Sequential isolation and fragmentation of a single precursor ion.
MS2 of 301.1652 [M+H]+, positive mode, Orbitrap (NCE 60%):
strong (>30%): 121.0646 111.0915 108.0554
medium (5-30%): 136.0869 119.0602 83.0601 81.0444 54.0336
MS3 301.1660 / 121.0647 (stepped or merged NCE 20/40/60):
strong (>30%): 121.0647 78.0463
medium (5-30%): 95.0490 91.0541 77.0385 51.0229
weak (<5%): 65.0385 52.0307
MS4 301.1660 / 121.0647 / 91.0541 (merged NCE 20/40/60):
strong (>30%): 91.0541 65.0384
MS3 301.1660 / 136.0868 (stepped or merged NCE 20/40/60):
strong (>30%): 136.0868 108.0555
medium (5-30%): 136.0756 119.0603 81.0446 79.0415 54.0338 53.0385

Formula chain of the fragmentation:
C16H21N4O2+, minus C8H12N4O gives C8H9O+, minus CH2O gives C7H7+
C16H21N4O2+, minus C9H11NO2 gives C7H10N3+
Formula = C16H20N4O2
Smiles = C(=O)(Cc1ccc(OC)cc1)NN=Cc1cnn(CC)c1C
